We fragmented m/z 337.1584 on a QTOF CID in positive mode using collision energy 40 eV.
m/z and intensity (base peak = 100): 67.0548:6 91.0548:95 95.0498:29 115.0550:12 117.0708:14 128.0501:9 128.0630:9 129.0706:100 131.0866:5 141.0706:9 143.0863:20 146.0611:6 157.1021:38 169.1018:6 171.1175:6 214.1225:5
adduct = [M+H]+
formula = C17H24N2O3S
smiles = CS(=O)(=O)CCNC(=O)N1CC(c2ccccc2)C2(CCC2)C1
name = N-(2-methanesulfonylethyl)-8-phenyl-6-azaspiro[3.4]octane-6-carboxamide
